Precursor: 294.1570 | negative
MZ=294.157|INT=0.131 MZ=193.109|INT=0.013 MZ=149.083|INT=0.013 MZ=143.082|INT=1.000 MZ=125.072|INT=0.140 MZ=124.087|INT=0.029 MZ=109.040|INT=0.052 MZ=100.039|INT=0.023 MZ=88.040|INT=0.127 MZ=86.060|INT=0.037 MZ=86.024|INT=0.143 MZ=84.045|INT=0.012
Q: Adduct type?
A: [M-H]-
Q: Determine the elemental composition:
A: C13H21N5O3
Q: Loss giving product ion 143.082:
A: C7H9N3O
Q: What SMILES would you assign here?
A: CCc1cc(NC(=O)N2CCOC(C(=O)NC)C2)n(C)n1
Q: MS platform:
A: Bruker timsTOF Pro 2
Q: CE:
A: stepped 20/40/60 eV
Q: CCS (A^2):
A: 183.7
